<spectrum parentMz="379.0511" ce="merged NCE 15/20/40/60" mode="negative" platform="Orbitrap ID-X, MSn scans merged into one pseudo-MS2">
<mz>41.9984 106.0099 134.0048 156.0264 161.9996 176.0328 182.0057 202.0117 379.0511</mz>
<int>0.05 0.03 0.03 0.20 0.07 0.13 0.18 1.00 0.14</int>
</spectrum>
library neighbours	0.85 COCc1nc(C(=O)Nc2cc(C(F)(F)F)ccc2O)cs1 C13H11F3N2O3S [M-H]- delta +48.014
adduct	[M-H]-
neutral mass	380.0596
formula	C15H10F6N2O3
fragments	202.0117 C8H3F3NO2-, 182.0057 C8H2F2NO2-, 156.0264 C7H4F2NO-
smiles	O=C(Nc1cc(C(F)(F)F)ccc1O)Nc1cc(C(F)(F)F)ccc1O
